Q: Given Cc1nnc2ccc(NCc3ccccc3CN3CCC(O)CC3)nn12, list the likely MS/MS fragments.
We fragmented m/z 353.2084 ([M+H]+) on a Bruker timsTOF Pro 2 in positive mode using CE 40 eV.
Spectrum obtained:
Big peaks (> 30 %): 204.139 / 105.070 / 252.125
Mid-size peaks (5–30 %): 135.067 / 118.066 / 250.110 / 91.055 / 143.061 / 353.209
Small peaks (≤ 5 %): 160.063 / 151.050 / 254.141 / 137.082 / 156.082 / 335.198 / 117.058
Ion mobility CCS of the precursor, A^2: 187.6
